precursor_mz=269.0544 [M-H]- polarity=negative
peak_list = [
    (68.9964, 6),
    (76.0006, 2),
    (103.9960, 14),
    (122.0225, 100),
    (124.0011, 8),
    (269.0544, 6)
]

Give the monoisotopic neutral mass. 270.0616
Formula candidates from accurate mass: C12H9F3N2O2 (+0.2 ppm), C10H20ClO2PS (+2.4 ppm), C9H19ClN2OS2 (-3.9 ppm), C8H16FN2O3PS (+5.0 ppm); 33 CHNOPSFCl formulas within 10 ppm
Give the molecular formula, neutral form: C12H9F3N2O2
Identify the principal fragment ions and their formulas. 124.0011 C3HF3NO-; 68.9964 CF3-
Deduced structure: O=C(NCC(F)(F)F)c1cc(-c2ccccc2)no1
Instrument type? Bruker timsTOF Pro 2
Energy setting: 20 eV
CCS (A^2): 158.5
